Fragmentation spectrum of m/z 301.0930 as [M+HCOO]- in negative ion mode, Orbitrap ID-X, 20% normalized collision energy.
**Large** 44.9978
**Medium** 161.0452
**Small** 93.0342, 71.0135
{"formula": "C12H16O6", "name": "Phenyl beta-D-glucopyranoside", "smiles": "c1ccccc1OC1OC(CO)C(O)C(O)C1O", "main_family": "Orchidaceae"}
